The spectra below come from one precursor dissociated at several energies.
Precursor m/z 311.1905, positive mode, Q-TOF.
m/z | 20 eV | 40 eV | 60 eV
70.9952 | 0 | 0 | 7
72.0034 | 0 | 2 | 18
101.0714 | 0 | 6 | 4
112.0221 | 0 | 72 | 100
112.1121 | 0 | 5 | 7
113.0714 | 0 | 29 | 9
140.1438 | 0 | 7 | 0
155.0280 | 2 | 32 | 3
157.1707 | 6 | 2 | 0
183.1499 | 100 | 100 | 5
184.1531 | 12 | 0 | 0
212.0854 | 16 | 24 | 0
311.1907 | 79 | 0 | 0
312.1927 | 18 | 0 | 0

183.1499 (C10H19N2O+) rules the low-energy spectrum, and 112.0221 (C5H6NS+) rules the high-energy one.
Adduct:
[M+H]+
For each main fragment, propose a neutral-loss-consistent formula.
212.0854 C9H14N3OS+, 183.1499 C10H19N2O+, 155.0280 C6H7N2OS+, 113.0714 C5H9N2O+, 112.0221 C5H6NS+
Assigned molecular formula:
C15H26N4OS
What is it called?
3-[(4-methyl-1,3-thiazol-2-yl)methyl]-1-[3-(2-methylpiperidin-1-yl)propyl]urea
Proposed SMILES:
Cc1csc(CNC(=O)NCCCN2CCCCC2C)n1
